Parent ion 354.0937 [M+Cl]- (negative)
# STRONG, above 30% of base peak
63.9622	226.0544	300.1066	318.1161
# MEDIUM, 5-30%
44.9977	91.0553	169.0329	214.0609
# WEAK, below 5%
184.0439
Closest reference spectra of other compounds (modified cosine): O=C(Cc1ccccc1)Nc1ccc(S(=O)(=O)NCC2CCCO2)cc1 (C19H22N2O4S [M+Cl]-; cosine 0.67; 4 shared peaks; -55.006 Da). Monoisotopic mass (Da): 319.1242. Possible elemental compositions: C17H21NO3S (+0.3 ppm), C11H22N5O2PS (+3.5 ppm), C11H24Cl2FN3O2 (+4.2 ppm); 21 CHNOPSFCl formulas within 5 ppm. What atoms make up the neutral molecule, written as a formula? C17H21NO3S. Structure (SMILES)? c1(CS(=O)(=O)NCC(O)Cc2ccccc2)cccc(C)c1. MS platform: Orbitrap ID-X, MSn scans merged into one pseudo-MS2. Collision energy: merged NCE 15/20/40/60.
